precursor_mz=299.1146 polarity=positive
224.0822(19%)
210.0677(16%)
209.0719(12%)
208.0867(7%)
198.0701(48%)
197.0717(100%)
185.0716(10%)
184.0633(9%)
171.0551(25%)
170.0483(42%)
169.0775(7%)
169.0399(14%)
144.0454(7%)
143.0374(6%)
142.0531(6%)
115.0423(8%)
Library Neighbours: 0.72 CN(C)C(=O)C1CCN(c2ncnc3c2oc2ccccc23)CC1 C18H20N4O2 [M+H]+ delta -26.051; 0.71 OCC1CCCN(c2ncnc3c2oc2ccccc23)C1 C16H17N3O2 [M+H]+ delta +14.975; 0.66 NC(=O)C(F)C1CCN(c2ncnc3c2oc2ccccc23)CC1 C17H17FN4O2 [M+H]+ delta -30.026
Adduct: [M+H]+
Candidate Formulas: C14H22Cl2F2 (+2.2 ppm), C15H14N4O3 (+2.5 ppm), C14H19ClN2O3 (-3.7 ppm), C12H18ClF3N2O (+4.5 ppm); 38 CHNOPSFCl formulas within 10 ppm
Formula: C15H14N4O3
Precursor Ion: C15H15N4O3+
Fragments: 224.0822 C13H10N3O+; 210.0677 C12H8N3O+; 209.0719 C13H9N2O+; 208.0867 C13H10N3+; 197.0717 C12H9N2O+; 171.0551 C10H7N2O+; 170.0483 C10H6N2O+; 169.0399 C10H5N2O+
Smiles: NC(=O)C1COCCN1c1ncnc2c1oc1ccccc12
Instrument: Bruker timsTOF Pro 2
Collision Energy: 60 eV
Ccs: 165.8
